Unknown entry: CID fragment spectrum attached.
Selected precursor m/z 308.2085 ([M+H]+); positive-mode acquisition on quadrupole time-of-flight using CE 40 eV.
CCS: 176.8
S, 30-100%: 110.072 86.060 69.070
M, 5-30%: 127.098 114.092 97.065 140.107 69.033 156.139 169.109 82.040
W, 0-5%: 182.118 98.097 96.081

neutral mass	307.2008
precursor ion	C15H26N5O2+
fragments	110.072 C5H8N3+, 86.060 C4H8NO+, 69.070 C5H9+
formula	C15H25N5O2
rdbe	6
groups	amide
smiles	CCC(NC(=O)CC(C)NC(=O)C1CCCC1)c1nnc[nH]1
